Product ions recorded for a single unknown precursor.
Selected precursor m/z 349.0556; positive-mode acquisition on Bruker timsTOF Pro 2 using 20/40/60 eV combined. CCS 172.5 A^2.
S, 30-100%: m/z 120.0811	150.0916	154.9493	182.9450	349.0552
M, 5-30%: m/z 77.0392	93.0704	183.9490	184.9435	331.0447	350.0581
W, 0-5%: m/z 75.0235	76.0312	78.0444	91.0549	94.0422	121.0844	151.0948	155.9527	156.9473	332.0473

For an [M+H]+ ion, the uncharged species has mass 349.0556 - 1.0073 = 348.0483 Da.
Elemental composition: C16H17BrN2O2, +2.8 ppm, RDBE 9.
Candidate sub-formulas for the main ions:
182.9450 C7H4BrO+, loss of C9H14N2O
154.9493 C6H4Br+, loss of C10H14N2O2
150.0916 C9H12NO+, loss of C7H6BrNO
120.0811 C8H10N+, loss of C8H8BrNO2
77.0392 C6H5+, loss of C10H13BrN2O2; phenyl
Interpreted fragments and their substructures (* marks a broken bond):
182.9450 *C(=O)c1ccccc1Br
154.9493 *c1ccccc1Br
150.0916 *Cc1ncc(C)c(OC)c1C
120.0811 *Cc1ncc(C)c(*)c1C
Hence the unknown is COc1c(C)cnc(CNC(=O)c2ccccc2Br)c1C, corresponding to C16H17BrN2O2.
